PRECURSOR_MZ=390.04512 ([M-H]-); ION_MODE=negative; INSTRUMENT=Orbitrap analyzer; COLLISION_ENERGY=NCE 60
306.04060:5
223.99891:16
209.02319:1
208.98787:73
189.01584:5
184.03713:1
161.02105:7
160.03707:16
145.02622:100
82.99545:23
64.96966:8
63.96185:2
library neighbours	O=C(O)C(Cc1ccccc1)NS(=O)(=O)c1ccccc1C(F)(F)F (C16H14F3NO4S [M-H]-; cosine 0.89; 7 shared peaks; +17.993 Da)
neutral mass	391.0524
formula	C16H16F3NO3S2
fragments	64.96966 HO2S-
groups	alcohol; sulfonamide; benzene ring; thiophene; trifluoromethyl
smiles	O=S(=O)(NCC(O)(c1cccs1)C1CC1)c1cccc(C(F)(F)F)c1
